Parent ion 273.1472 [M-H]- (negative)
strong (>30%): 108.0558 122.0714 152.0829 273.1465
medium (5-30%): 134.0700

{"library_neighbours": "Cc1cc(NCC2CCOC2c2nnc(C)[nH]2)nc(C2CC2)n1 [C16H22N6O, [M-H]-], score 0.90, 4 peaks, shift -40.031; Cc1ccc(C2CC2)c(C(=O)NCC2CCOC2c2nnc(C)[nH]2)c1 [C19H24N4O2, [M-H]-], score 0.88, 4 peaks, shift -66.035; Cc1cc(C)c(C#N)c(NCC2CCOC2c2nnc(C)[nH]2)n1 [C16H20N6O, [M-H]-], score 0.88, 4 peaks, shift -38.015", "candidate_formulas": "C13H18N6O (+1.0 ppm), C12H22F4O2 (-4.1 ppm), C18H20F2 (+4.3 ppm), C12H23ClN4O (-5.7 ppm); 14 CHNOPSFCl formulas within 10 ppm", "formula": "C13H18N6O", "fragments": "152.0829 C7H10N3O-, 122.0714 C6H8N3-, 108.0558 C5H6N3-", "smiles": "Cc1nccc(NCC2CCOC2c2nnc(C)[nH]2)n1", "instrument": "Bruker timsTOF Pro 2", "collision_energy": "20/40/60 eV combined", "ccs": "187.0"}
